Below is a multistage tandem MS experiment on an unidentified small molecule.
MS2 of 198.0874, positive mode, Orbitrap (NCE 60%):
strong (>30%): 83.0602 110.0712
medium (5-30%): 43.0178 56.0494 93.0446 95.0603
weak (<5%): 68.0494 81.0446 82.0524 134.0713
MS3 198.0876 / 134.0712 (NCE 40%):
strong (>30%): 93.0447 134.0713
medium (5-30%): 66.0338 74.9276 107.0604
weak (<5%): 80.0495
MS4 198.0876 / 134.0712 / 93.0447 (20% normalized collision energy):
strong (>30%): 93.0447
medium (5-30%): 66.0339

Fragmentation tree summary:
C8H12N3O3+, minus CH4O3 gives C7H8N3+, minus C2H3N gives C5H5N2+
ADDUCT	[M+H]+
FORMULA	C8H11N3O3
NP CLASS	Amino acids and Peptides; Small peptides; Dipeptides
NAME	N-Acetyl-L-histidine
SMILES	CC(=O)NC(Cc1cnc[nH]1)C(=O)O
